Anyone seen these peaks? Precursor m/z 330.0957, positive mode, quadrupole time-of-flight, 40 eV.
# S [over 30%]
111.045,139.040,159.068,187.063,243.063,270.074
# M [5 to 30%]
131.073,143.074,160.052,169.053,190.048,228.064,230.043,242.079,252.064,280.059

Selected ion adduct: [M+H]+. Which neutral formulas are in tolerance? C12H16ClN5O4 (-2.0 ppm), C15H14F3NO4 (+2.8 ppm), C15H15ClF3N3 (-6.8 ppm); 66 CHNOPSFCl formulas within 10 ppm. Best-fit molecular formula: C15H14F3NO4. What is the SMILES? COCc1ccc(C(=O)Nc2cccc(OCC(F)(F)F)c2)o1.
